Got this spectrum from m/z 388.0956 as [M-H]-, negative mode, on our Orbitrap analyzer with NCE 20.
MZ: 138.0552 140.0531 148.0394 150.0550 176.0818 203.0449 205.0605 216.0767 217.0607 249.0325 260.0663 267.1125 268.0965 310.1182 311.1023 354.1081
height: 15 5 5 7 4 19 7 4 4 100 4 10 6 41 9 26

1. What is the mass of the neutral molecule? 389.1045
2. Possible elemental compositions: C18H22ClF2NO2S (+0.2 ppm), C15H29Cl2NO2S2 (+3.1 ppm), C14H29ClNO3PS2 (+3.5 ppm), C18H19N3O5S (-4.3 ppm), C13H18Cl2FN9 (-4.5 ppm); 76 CHNOPSFCl formulas within 5 ppm
3. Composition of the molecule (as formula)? C18H19N3O5S
4. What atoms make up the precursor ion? C18H18N3O5S-
5. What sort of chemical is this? Lactams / Beta lactams
6. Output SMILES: CC=CC1=C(C(=O)O)N2C(=O)C(NC(=O)C(N)c3ccc(O)cc3)C2SC1
7. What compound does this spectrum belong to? Cefprozil
